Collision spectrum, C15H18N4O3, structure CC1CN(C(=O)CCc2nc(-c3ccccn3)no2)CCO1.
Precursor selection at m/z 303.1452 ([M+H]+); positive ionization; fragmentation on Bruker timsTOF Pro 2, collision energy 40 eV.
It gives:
large, >30%:
120.056 [C6H6N3+]
medium, 5-30%:
78.034 [C5H4N+] 102.092 [C5H12NO+] 121.040 128.071 [C6H10NO2+] 156.102 [C8H14NO2+] 174.067 [C9H8N3O+] 184.097
small, <5%:
70.029 [C3H4NO+] 84.082 [C5H10N+] 100.076 [C5H10NO+] 128.108 [C7H14NO+] 156.056 [C9H6N3+]
